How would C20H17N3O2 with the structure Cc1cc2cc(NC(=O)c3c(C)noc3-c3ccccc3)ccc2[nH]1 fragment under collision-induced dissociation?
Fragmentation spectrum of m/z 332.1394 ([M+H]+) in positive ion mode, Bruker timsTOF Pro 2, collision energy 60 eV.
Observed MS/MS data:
105.034 100
77.039 85
118.066 15
145.077 11
117.058 8
91.055 7
130.066 4
103.055 3
Ion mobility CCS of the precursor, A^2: 181.2
